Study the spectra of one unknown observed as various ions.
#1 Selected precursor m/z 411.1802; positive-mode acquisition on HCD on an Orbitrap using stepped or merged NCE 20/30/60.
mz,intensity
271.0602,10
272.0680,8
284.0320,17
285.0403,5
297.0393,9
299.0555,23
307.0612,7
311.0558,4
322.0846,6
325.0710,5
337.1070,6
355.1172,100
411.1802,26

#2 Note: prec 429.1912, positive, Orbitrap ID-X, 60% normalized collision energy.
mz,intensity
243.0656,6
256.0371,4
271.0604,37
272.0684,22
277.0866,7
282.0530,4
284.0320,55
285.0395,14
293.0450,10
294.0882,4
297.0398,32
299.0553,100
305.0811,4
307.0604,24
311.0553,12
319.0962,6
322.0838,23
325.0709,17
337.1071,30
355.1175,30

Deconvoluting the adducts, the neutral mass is 428.1835 from 411.1802 as [M+H-H2O]+, 428.1839 from 429.1912 as [M+H]+.
- Deduce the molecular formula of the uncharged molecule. C24H28O7
- Main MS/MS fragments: from the [M+H-H2O]+ precursor, 355.1172 C20H19O6+; 299.0555 C16H11O6+; 297.0393 C16H9O6+; 284.0320 C15H8O6+; 271.0602 C15H11O5+
- Name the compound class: Benzopyrans
- npclassifier: Shikimates and Phenylpropanoids; Xanthones; Plant xanthones
- Name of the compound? Cratoxylone
- SMILES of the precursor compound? COc1c(O)cc2oc3cc(O)c(CCC(C)(C)O)c(O)c3c(=O)c2c1CC=C(C)C
